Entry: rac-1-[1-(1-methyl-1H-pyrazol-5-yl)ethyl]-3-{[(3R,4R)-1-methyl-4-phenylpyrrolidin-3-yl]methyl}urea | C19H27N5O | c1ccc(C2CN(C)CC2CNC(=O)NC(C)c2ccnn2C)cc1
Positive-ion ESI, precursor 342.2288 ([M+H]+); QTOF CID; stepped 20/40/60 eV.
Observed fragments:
[91.0546 | 80 <C7H7+> / 109.0765 | 405 <C6H9N2+> / 131.0862 | 142 <C10H11+> / 152.0825 | 97 <C7H10N3O+> / 174.1286 | 149 <C12H16N+> / 191.1550 | 325 <C12H19N2+> / 217.1343 | 999 <C13H17N2O+> / 342.2296 | 592 <C19H28N5O+>]
CCS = 180.0
